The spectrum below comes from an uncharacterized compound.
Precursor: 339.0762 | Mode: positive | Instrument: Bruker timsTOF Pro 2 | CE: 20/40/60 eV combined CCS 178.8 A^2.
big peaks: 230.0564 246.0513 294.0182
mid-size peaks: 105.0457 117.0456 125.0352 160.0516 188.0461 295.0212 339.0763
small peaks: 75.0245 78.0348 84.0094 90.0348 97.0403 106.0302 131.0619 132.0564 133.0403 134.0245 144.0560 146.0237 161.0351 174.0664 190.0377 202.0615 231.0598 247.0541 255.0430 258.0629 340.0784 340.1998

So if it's [M+H]+, the molecule itself is 339.0762 - 1.0073 = 338.0689 Da.
Of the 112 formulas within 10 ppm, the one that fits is C13H14N4O5S (+1.3 ppm, RDBE 9).
Candidate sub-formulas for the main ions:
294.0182 C11H8N3O5S+, loss of dimethylamine or ethylamine (C2H7N)
230.0564 C11H8N3O3+, loss of C2H7NO2S
188.0461 C9H6N3O2+, loss of C4H9NO3S
146.0237 C8H4NO2+, loss of C5H11N3O3S
97.0403 C4H5N2O+, loss of C9H10N2O4S
90.0348 C6H4N+, loss of C7H11N3O5S
Substructures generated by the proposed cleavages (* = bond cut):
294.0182 *S(=O)(=O)c1ccc2c(c1)oc(=O)n2Cc1noc(C)n1
230.0564 *c1ccc2c(c1)oc(=O)n2Cc1noc(C)n1
146.0237 *Cn1c(=O)oc2cc(*)ccc21
97.0403 *Cc1noc(C)n1
Thus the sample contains N,N-dimethyl-3-[(5-methyl-1,2,4-oxadiazol-3-yl)methyl]-2-oxo-2,3-dihydro-1,3-benzoxazole-6-sulfonamide (C13H14N4O5S), drawn as Cc1nc(Cn2c(=O)oc3cc(S(=O)(=O)N(C)C)ccc32)no1.
